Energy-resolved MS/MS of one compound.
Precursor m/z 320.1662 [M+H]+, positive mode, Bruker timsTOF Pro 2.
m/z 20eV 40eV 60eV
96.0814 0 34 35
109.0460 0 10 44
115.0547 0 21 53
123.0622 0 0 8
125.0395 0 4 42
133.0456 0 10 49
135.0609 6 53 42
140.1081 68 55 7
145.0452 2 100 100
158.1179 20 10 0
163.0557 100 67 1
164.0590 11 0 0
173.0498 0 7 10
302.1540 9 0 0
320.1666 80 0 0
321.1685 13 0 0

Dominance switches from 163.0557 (C10H8FO+) to 145.0452 (C10H6F+) across the collision energy range.
1. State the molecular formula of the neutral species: C18H22FNO3
2. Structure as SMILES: O=C(O)CCC1CCCN(C(=O)C2CC2c2cccc(F)c2)C1
